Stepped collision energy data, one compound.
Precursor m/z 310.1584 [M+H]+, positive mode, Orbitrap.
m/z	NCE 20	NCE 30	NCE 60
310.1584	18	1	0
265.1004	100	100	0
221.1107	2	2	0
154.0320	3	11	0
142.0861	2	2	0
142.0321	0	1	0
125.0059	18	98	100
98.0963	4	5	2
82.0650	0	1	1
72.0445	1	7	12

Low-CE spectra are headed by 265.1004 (C13H17N2O2S+); high-CE spectra are headed by 125.0059 (C6H5OS+).
Q: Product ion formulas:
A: 265.1004 C13H17N2O2S+, 154.0320 C7H8NOS+, 125.0059 C6H5OS+, 72.0445 C3H6NO+
Q: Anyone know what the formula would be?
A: C15H23N3O2S
Q: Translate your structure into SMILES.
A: Cc1csc(C(=O)NCC2CCN(C(=O)N(C)C)CC2)c1
